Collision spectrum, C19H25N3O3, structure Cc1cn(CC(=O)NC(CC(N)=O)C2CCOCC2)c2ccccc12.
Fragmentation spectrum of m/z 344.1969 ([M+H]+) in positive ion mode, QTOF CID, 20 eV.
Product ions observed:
93.070:4 [C7H9+] / 139.076:9 [C8H11O2+] / 144.081:18 [C10H10N+] / 151.076:8 [C9H11O2+] / 152.079:6 / 285.160:100 [C17H21N2O2+] / 327.170:81 [C19H23N2O3+] / 344.198:4 [C19H26N3O3+]
CCS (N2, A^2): 177.6
